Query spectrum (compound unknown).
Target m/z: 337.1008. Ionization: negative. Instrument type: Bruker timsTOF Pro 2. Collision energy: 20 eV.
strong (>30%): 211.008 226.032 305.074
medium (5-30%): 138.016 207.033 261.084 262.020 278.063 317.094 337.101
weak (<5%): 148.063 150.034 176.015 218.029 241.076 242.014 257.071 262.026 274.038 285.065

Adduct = [M-H]-
Neutral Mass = 338.1078
Precursor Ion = C16H15F2N2O4-
Fragments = 305.074 C15H11F2N2O3-; 262.020 C12H4F2N2O3-; 261.084 C14H11F2N2O-; 226.032 C10H6F2NO3-; 211.008 C9H3F2NO3-
Neutral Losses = CH4O (methanol) to 305.074
Formula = C16H16F2N2O4
Rdbe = 9
Groups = ester; amide; methoxy; benzene ring; aryl fluoride
Smiles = O(C)C(=O)C(NC(=O)c1cc(C(C)C)no1)c1ccc(F)cc1F
